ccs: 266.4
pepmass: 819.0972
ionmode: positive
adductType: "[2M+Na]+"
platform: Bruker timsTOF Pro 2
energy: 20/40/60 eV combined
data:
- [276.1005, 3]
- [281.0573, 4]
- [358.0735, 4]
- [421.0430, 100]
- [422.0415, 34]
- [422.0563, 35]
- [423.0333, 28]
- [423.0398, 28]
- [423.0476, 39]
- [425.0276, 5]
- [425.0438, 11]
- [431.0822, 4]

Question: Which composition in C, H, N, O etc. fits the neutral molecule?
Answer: C16H16Cl2N4O4
